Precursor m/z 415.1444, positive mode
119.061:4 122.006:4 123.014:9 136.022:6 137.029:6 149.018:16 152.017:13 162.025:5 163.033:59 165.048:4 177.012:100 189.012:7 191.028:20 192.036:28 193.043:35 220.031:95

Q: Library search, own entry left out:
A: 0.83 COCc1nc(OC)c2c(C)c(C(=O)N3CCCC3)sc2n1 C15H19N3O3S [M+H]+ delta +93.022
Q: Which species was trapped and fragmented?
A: [M+H]+
Q: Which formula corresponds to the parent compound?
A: C20H22N4O4S
Q: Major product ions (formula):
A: 193.043 C9H9N2OS+; 192.036 C9H8N2OS+; 191.028 C9H7N2OS+; 189.012 C9H5N2OS+; 177.012 C8H5N2OS+; 163.033 C8H7N2S+; 162.025 C8H6N2S+; 149.018 C7H5N2S+
Q: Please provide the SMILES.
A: CNC(=O)C(NC(=O)c1sc2nc(COC)nc(OC)c2c1C)c1ccccc1
Q: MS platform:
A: Bruker timsTOF Pro 2
Q: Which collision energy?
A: 60 eV
Q: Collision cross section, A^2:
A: 204.4
